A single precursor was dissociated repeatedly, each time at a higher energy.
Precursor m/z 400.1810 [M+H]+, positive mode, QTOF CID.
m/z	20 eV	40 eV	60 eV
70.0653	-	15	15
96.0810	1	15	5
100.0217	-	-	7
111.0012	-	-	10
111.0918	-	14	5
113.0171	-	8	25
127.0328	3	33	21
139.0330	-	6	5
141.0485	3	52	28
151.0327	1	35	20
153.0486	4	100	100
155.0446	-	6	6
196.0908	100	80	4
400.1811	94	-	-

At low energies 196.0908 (C9H14N3S+) dominates the spectrum; 153.0486 (C7H9N2S+) does so at high energies.
Exercise: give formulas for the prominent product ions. 196.0908 C9H14N3S+, 153.0486 C7H9N2S+, 151.0327 C7H7N2S+, 141.0485 C6H9N2S+, 127.0328 C5H7N2S+, 113.0171 C4H5N2S+, 111.0918 C6H11N2+, 96.0810 C6H10N+. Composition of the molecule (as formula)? C20H25N5O2S. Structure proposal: Cc1cc(C)cc(OCc2noc(CN3CCCN(c4nccs4)CC3)n2)c1.
